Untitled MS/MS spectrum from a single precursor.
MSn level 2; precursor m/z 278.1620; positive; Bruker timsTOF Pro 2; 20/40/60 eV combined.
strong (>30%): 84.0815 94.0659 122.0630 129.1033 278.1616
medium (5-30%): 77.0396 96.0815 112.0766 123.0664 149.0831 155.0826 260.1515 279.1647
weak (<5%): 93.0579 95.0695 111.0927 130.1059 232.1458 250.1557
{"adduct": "[M+H]+", "formula": "C13H19N5O2", "smiles": "O=C(NC1CCCCNC1=O)C1CCc2[nH]nnc2C1"}
